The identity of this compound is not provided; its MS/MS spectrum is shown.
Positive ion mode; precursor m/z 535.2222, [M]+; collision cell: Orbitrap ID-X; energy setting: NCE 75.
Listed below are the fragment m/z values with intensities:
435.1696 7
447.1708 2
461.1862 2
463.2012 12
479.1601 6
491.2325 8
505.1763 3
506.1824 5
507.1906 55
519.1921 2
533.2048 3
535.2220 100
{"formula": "C33H31N2O5+", "smiles": "O=C(O)c1ccc(C2=c3cc4c5c(c3Oc3c2cc2c6c3CCCN6CCC2)CCC[N+]=5CCC4)c(C(=O)O)c1"}
